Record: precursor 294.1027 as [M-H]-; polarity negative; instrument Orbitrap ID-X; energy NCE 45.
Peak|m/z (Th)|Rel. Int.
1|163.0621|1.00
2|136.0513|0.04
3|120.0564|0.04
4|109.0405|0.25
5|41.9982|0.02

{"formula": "C12H17N5O2S", "groups": "methoxy; pyrimidine", "name": "2-({[3-(2-methoxypropan-2-yl)-1,2,4-thiadiazol-5-yl]amino}methyl)-6-methyl-3,4-dihydropyrimidin-4-one", "smiles": "COC(C)(C)c1nsc(NCc2nc(C)cc(=O)[nH]2)n1"}
